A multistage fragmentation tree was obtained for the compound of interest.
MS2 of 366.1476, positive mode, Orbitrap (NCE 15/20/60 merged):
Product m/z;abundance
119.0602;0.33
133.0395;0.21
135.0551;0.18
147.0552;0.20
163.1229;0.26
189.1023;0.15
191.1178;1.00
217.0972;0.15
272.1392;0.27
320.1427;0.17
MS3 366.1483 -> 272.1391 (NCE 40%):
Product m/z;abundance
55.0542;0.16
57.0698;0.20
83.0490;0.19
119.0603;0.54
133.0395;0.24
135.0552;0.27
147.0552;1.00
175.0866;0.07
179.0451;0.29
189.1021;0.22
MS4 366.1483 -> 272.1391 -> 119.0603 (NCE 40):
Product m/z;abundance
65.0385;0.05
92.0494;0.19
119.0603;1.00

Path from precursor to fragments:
C17H24N3O4S+ -(C2H6O2S)-> C15H18N3O2+ -(C8H11NO2)-> C7H7N2+
Precursor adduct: [M+H]+. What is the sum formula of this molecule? C17H23N3O4S. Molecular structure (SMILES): CSCCC(NC(=O)N1c2ccccc2NC(=O)C1C(C)C)C(=O)O.
